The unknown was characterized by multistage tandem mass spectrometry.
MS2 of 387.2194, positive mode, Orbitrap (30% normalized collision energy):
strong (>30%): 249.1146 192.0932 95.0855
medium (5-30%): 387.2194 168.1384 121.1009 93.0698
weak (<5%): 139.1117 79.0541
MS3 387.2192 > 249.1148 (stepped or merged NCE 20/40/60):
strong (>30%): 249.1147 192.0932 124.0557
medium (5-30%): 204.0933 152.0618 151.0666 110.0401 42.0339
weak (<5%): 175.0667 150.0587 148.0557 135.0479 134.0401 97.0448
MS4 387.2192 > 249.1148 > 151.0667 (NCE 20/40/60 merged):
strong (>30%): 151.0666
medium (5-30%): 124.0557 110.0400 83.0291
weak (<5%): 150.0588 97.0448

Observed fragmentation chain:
C21H28FN4O2+ -(C9H14O)-> C12H14FN4O+
ADDUCT: [M+H]+
FORMULA: C21H27FN4O2
SMILES: Cc1cc(NC(=O)CNC2CCCC23CCOCC3)n(-c2ccc(F)cc2)n1
